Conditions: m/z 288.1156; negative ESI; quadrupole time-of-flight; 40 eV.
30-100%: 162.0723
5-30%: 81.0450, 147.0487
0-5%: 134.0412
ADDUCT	[M-H]-
FRAGMENTS	162.0723 C10H9FN-, 147.0487 C9H6FN-, 81.0450 C4H5N2-
FORMULA	C15H16FN3O2
RDBE	9
SMILES	Cn1ccnc1CN1CC(C(=O)O)Cc2cc(F)ccc21
